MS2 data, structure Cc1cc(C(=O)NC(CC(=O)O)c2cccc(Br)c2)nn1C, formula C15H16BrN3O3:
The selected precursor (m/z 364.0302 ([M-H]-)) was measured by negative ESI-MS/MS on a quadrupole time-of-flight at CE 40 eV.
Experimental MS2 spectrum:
(78.9206 m/z, 24.5) [Br-]; (95.0612 m/z, 20.8) [C5H7N2-]; (138.0669 m/z, 100.0) [C6H8N3O-]
Ion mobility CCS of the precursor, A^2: 188.8
